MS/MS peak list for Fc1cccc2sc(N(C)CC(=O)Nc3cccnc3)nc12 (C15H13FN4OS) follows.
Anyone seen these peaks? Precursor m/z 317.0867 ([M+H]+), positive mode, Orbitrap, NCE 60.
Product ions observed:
mz | int %
95.060 | 4
107.060 | 2
134.006 | 3
154.012 | 51
162.012 | 5
168.028 | 7
195.039 | 100
223.034 | 6
